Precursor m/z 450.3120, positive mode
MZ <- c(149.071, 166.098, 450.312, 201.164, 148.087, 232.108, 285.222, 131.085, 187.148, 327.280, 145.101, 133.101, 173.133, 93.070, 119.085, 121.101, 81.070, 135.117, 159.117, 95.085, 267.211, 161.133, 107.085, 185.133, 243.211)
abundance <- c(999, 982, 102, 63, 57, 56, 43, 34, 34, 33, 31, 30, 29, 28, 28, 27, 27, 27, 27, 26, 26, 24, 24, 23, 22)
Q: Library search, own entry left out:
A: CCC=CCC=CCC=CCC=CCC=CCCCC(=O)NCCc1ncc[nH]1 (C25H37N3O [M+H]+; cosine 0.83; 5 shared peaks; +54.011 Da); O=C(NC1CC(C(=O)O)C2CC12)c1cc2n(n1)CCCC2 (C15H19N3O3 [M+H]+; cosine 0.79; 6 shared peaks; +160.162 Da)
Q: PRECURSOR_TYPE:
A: [M+H]+
Q: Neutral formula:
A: C28H39N3O2
Q: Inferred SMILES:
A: CCC=CCC=CCC=CCC=CCC=CCCCC(=O)NCCNC(=O)c1cccnc1
Q: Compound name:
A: Nicodicosapent
Q: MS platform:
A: Orbitrap ID-X
Q: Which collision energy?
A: NCE 20
